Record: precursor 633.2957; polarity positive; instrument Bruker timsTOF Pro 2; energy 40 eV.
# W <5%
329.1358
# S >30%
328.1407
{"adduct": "[2M+Na]+", "formula": "C19H19N3O"}
